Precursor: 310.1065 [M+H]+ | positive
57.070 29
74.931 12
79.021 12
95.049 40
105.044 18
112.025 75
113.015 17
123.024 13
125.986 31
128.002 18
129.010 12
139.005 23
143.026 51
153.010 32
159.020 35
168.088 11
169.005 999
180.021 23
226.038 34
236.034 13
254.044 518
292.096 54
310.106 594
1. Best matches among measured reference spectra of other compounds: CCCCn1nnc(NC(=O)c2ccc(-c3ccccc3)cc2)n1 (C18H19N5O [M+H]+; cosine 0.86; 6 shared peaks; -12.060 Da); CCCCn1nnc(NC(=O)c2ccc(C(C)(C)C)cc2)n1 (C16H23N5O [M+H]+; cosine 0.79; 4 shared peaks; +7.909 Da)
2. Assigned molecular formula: C13H16ClN5O2
3. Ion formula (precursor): C13H17ClN5O2+
4. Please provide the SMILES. C(C)CCn1nnc(NC(=O)c2ccc(OC)c(Cl)c2)n1
5. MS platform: Orbitrap ID-X
6. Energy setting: merged NCE 20/30/60
